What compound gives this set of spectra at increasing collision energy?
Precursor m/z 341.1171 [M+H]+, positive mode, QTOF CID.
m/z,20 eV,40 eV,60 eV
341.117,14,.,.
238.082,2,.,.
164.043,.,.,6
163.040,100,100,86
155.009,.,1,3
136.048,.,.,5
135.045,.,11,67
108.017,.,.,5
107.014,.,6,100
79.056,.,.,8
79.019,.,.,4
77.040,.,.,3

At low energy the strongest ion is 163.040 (C9H7O3+), but at high energy 107.014 (C6H3O2+) outgrows it.
1. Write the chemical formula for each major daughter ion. 163.040 C9H7O3+; 135.045 C8H7O2+; 107.014 C6H3O2+
2. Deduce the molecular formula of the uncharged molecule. C15H20N2O5S
3. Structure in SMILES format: CS(=O)(=O)NC1CCN(C(=O)c2ccc3c(c2)OCCO3)CC1
